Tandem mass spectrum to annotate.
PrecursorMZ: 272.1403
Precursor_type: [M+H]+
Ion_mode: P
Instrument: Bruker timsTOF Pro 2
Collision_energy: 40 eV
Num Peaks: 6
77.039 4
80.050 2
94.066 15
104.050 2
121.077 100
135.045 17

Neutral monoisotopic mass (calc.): 271.1321. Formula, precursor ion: C15H18N3O2+. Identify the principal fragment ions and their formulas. 135.045 C8H7O2+, 121.077 C7H9N2+, 94.066 C6H8N+, 77.039 C6H5+. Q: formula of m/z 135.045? C8H7O2+. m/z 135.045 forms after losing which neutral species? C7H11N3. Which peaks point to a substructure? 77.039 = phenyl. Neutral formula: C15H17N3O2. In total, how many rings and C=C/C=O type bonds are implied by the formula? 9. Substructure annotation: secondary amine; benzene ring; pyrazole. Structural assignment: c1cc(CNC2CCCc3cn[nH]c32)c2c(c1)OCO2.
